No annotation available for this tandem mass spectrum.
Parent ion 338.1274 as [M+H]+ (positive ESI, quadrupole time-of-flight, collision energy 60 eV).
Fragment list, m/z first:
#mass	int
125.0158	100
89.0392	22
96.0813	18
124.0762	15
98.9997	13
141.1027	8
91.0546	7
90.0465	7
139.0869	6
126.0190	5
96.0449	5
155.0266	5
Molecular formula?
C16H20ClN3O3
Predicted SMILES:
COc1ccc(Cl)cc1CNC(=O)N1CCCC2C(=O)NCC21
